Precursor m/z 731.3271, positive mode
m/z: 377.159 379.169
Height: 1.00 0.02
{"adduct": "[2M+Na]+", "formula": "C19H22N4O3", "instrument": "Bruker timsTOF Pro 2", "collision_energy": "20 eV", "ccs": "269.3"}
